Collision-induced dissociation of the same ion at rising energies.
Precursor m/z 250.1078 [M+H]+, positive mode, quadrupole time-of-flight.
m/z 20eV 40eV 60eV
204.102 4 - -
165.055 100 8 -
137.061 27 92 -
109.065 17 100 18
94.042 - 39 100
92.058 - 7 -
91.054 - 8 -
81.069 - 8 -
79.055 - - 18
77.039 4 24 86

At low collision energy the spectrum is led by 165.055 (C9H9O3+); at high energy, 94.042 (C6H6O+) takes over.
{"fragments": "165.055 C9H9O3+, 137.061 C8H9O2+, 109.065 C7H9O+, 94.042 C6H6O+, 79.055 C6H7+, 77.039 C6H5+", "formula": "C13H15NO4", "name": "2-(cyclopropylformamido)-2-(4-methoxyphenyl)acetic acid", "smiles": "COc1ccc(C(NC(=O)C2CC2)C(=O)O)cc1"}
